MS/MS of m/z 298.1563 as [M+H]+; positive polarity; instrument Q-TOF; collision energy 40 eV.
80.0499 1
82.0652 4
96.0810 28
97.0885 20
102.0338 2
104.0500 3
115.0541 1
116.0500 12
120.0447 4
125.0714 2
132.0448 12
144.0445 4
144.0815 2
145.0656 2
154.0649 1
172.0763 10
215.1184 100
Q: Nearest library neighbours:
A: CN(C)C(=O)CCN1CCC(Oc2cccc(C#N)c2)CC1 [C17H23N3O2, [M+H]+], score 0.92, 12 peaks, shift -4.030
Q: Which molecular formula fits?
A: C17H19N3O2
Q: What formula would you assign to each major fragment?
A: 215.1184 C13H15N2O+; 132.0448 C8H6NO+; 116.0500 C8H6N+; 97.0885 C6H11N+; 96.0810 C6H10N+
Q: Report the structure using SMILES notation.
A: Cc1cc(CN2CCC(Oc3ccc(C#N)cc3)CC2)no1
